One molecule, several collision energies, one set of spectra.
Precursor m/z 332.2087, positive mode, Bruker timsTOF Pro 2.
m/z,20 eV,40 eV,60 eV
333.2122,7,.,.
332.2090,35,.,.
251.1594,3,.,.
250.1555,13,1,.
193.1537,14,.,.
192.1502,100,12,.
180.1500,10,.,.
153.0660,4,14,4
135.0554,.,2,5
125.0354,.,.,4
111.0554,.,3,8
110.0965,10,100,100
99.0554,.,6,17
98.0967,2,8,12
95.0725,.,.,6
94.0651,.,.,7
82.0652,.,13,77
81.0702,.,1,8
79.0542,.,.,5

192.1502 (C11H18N3+) rules the low-energy spectrum, and 110.0965 (C7H12N+) rules the high-energy one.
Q: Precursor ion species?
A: [M+H]+
Q: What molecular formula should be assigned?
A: C17H25N5O2
Q: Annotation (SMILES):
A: Cc1cnn(CC2CCCCN2CCC(=O)Nc2cc(C)on2)c1
